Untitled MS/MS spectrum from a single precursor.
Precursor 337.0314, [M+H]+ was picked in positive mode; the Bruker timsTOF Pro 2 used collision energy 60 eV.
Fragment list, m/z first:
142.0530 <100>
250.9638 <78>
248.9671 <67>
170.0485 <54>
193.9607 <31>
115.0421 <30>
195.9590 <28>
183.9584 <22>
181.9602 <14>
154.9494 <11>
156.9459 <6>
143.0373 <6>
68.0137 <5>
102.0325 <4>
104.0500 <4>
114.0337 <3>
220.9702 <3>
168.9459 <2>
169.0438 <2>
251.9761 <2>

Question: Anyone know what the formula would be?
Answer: C13H13BrN4O2
Question: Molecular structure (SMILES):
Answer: CN(CC(N)=O)C(=O)c1cn(-c2ccc(Br)cc2)cn1
Question: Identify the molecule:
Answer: 2-{1-[1-(4-bromophenyl)-1H-imidazol-4-yl]-N-methylformamido}acetamide
